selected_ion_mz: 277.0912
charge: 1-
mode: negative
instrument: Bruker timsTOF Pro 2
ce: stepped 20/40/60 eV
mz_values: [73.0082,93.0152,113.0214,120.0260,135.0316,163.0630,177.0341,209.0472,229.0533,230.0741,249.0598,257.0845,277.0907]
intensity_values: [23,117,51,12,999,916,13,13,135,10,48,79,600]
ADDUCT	[M-H]-
FORMULA	C13H12F2N4O
SMILES	O=C(Nc1n[nH]c(C2CCC2)n1)c1cc(F)ccc1F
